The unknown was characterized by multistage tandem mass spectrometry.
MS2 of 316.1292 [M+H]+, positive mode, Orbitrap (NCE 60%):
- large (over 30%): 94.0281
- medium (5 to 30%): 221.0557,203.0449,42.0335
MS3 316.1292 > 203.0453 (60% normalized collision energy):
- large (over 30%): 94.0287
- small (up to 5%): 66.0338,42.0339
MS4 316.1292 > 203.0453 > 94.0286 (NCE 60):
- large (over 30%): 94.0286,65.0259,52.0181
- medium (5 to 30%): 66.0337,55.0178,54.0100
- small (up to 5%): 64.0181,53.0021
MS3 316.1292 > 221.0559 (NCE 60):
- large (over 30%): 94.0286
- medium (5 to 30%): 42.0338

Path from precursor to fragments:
C16H18N3O4+ -(C6H11NO)-> C10H7N2O3+ -(C5H3NO2)-> C5H4NO+
1. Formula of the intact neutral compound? C16H17N3O4
2. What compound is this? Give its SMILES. Cc1nc(-c2ccco2)[nH]c(=O)c1C(=O)N1CCC2CC2(O)C1
